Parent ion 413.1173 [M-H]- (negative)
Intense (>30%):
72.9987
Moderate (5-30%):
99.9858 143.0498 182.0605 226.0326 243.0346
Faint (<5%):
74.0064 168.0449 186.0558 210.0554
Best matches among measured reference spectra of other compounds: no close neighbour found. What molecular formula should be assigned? C21H22N2O5S. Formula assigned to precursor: C21H21N2O5S-. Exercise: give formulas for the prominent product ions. 186.0558 C11H8NO2-, 182.0605 C12H8NO-, 168.0449 C11H6NO-, 99.9858 C3H2NOS-, 72.9987 C2H3NS-. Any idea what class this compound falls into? Organic acids and derivatives > Carboxylic acids and derivatives > Amino acids, peptides, and analogues. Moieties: carboxylic acid; amide; lactam; thioether; benzene ring. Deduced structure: CCOc1ccc2ccccc2c1C(=O)NC1C(=O)N2C1SC(C)(C)C2C(=O)O. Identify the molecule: nafcillin. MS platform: Orbitrap ID-X. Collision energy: NCE 60.
